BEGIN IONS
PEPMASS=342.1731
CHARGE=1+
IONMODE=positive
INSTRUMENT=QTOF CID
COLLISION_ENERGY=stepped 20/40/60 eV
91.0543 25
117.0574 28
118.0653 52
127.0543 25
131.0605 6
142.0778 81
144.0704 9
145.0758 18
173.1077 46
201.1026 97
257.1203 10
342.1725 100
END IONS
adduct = [M+H]+
formula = C18H20FN5O
smiles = CCc1ncnc(NC2CC(=O)N(C3CC3)C2c2cccnc2)c1F
